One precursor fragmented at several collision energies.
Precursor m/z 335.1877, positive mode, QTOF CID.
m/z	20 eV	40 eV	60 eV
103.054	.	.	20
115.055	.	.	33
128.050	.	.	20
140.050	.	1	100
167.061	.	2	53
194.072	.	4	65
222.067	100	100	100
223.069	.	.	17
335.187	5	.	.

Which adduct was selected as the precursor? [M+H]+. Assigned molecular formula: C20H22N4O. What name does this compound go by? N-cyclobutyl-7-phenyl-N-(propan-2-yl)pyrazolo[1,5-a]pyrimidine-3-carboxamide. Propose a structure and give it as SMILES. CC(C)N(C(=O)c1cnn2c(-c3ccccc3)ccnc12)C1CCC1.
